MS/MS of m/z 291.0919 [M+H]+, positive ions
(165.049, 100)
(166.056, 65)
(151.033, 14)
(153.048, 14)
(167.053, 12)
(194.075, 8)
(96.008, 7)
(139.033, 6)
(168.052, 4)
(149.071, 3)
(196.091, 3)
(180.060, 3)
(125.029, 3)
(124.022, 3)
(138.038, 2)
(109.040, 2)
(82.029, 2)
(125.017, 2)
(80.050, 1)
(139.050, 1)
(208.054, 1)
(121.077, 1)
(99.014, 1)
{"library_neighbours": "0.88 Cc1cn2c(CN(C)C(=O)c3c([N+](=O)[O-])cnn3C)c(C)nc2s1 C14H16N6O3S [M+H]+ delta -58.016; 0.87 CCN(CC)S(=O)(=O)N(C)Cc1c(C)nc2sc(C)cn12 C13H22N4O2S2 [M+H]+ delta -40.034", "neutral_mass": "290.0837", "formula": "C13H14N4O2S", "smiles": "Cc1cn2c(CN(C)C(=O)c3ccon3)c(C)nc2s1", "instrument": "Bruker timsTOF Pro 2", "collision_energy": "40 eV", "ccs": "163.9"}
